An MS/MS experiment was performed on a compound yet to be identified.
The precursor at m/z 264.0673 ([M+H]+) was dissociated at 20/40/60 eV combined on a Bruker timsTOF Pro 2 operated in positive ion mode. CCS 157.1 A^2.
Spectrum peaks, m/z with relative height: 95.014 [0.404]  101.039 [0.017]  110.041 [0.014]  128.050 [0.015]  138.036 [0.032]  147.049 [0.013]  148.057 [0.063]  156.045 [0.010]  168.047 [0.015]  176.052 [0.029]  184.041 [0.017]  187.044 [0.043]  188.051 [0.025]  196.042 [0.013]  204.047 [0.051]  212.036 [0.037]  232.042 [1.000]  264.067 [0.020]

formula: C13H10FNO4
smiles: COC(=O)c1ccc(F)c(NC(=O)c2ccoc2)c1
name: methyl 4-fluoro-3-(furan-3-amido)benzoate
